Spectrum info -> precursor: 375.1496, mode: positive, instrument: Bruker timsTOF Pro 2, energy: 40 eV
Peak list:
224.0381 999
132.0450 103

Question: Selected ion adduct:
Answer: [M+H]+
Question: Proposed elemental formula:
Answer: C18H22N4O3S
Question: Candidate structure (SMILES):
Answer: O=C(c1ccc(N2CCCS2(=O)=O)cc1)N1CCC(c2ncc[nH]2)CC1
